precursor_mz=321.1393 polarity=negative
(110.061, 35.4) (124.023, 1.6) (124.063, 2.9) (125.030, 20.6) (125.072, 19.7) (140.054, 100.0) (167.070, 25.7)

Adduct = [M-H]-
Neutral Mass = 322.1463
Candidate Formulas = C15H22N4O2S (+0.7 ppm), C12H20F2N4O4 (+4.1 ppm), C12H26N4O2S2 (-9.8 ppm); 38 CHNOPSFCl formulas within 10 ppm
Formula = C15H22N4O2S
Fragments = 167.070 C7H9N3O2-, 140.054 C7H10NS-, 125.072 C6H9N2O-, 125.030 C6H7NS-, 110.061 C6H8NO-
Groups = urea; thiazole
Smiles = CC(C)c1cc(NC(=O)NCc2nc(C(C)(C)C)cs2)no1
Name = 1-[(4-tert-butyl-1,3-thiazol-2-yl)methyl]-3-[5-(propan-2-yl)-1,2-oxazol-3-yl]urea
Instrument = Bruker timsTOF Pro 2
Collision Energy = 40 eV
Ccs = 193.5
